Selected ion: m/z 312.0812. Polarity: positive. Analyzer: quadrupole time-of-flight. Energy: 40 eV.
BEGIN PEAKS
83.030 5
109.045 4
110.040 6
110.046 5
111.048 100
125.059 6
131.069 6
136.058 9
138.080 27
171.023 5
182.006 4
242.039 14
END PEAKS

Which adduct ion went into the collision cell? [M+H]+. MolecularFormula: C13H14FN3O3S. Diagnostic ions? 109.045 = fluorobenzyl. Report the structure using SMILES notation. O1CCC(n2cc(S(=O)(=O)Nc3ccccc3F)cn2)C1. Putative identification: N-(2-fluorophenyl)-1-(oxolan-3-yl)-1H-pyrazole-4-sulfonamide.
